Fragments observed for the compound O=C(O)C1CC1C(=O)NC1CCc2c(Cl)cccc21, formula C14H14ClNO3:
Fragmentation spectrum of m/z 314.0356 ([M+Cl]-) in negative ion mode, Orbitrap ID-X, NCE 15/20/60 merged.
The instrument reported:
large (>30%):
84.0450 [C4H6NO-] 278.0582 [C14H13ClNO3-]
medium (5-30%):
41.9981 [CNO-] 149.0157 [C9H6Cl-] 234.0684 [C13H13ClNO-]
